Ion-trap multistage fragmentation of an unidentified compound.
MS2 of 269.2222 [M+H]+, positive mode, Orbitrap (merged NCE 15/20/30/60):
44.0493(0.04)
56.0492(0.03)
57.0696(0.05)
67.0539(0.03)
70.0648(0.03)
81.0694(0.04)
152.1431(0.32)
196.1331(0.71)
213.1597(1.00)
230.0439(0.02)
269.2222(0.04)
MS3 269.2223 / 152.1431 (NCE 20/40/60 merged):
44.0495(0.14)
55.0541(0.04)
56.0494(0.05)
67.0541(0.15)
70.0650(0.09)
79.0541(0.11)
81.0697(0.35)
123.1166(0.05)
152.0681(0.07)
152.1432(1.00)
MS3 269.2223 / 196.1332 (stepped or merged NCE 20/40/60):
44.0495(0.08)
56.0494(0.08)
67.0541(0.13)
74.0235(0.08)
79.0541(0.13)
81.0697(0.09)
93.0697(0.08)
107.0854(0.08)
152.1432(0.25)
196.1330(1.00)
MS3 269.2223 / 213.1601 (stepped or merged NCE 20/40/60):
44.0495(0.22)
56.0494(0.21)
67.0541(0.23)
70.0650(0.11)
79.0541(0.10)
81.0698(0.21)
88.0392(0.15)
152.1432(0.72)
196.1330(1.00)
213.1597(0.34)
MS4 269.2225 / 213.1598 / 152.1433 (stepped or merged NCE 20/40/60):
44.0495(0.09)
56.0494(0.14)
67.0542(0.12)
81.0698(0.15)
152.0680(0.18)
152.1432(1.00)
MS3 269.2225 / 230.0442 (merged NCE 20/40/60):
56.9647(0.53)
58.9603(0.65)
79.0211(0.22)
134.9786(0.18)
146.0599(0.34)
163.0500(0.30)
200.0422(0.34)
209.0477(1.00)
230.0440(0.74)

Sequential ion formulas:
C15H29N2O2+, minus C5H11NO2 gives C10H18N+
C15H29N2O2+, minus C4H11N gives C11H18NO2+
C15H29N2O2+, minus C4H8 gives C11H21N2O2+, minus CH3NO2 gives C10H18N+
Formula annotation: C15H28N2O2. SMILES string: C1CC2(CCCCC2N)CCN1C(=O)OC(C)(C)C.
